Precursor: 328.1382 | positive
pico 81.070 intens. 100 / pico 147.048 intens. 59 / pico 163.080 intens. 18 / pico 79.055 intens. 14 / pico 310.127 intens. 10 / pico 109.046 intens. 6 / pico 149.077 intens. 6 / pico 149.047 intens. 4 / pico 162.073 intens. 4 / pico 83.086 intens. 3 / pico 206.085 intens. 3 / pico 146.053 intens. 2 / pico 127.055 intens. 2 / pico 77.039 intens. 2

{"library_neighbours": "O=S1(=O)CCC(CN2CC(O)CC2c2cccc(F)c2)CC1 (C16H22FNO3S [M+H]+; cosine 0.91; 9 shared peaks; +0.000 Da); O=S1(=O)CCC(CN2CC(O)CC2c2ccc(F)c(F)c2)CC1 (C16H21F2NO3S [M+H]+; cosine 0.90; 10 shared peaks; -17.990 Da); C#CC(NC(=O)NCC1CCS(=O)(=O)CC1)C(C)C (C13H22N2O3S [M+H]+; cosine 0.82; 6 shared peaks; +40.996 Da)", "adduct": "[M+H]+", "candidate_formulas": "C16H22FNO3S (+1.5 ppm), C14H24F3NS2 (+2.1 ppm), C12H21N7S2 (+2.9 ppm), C8H19ClFN9O2 (-7.7 ppm); 43 CHNOPSFCl formulas within 10 ppm", "formula": "C16H22FNO3S", "smiles": "O=S1(=O)CCC(CN2CC(O)CC2c2ccc(F)cc2)CC1", "name": "4-{[2-(4-fluorophenyl)-4-hydroxypyrrolidin-1-yl]methyl}-1lambda6-thiane-1,1-dione", "instrument": "Bruker timsTOF Pro 2", "collision_energy": "40 eV", "ccs": "176.4"}
